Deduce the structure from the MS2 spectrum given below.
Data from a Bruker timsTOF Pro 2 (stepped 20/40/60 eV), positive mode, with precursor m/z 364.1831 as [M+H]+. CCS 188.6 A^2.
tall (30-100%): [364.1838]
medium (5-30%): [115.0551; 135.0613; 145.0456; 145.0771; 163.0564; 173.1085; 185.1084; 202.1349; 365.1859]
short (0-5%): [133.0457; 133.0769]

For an [M+H]+ ion, the uncharged species has mass 364.1831 - 1.0073 = 363.1758 Da.
Accurate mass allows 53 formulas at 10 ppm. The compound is C22H22FN3O (+3.1 ppm, 13 rings plus double bonds).
My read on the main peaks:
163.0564 C10H8FO+, loss of C12H15N3
145.0456 C10H6F+, loss of C12H17N3O
135.0613 C9H8F+, loss of C13H15N3O
Result: 2-{1-[2-(4-fluorophenyl)cyclopropanecarbonyl]piperidin-3-yl}-1H-1,3-benzodiazole | C22H22FN3O | O=C(C1CC1c1ccc(F)cc1)N1CCCC(c2nc3ccccc3[nH]2)C1
